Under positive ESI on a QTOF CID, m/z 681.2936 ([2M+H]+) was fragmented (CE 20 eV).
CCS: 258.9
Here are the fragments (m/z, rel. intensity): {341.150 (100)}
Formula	C19H20N2O4
Smiles	CN(C)C(=O)c1cccc(COC(=O)c2cc3c([nH]c2=O)CCC3)c1
Name	[3-(dimethylcarbamoyl)phenyl]methyl 2-oxo-1H,2H,5H,6H,7H-cyclopenta[b]pyridine-3-carboxylate
